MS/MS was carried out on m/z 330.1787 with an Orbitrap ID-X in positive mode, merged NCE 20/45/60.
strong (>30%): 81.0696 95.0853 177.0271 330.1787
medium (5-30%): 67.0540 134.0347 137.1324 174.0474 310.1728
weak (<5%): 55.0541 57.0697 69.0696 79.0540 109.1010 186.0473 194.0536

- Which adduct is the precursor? [M+H]+
- Neutral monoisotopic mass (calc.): 329.1715
- Formulas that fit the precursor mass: C16H22F3N3O (-0.2 ppm), C11H28N3O6P (-0.5 ppm), C18H26ClF2N (-2.3 ppm), C19H21F2N3 (+3.2 ppm), C13H23F4N3O2 (-3.7 ppm); 16 CHNOPSFCl formulas within 5 ppm
- Empirical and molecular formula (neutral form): C16H22F3N3O
- Which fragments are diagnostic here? 57.0697 = butyl cation
- SMILES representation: Cn1ncc(C(=O)N2CC3(C)CC2CC(C)(C)C3)c1C(F)(F)F
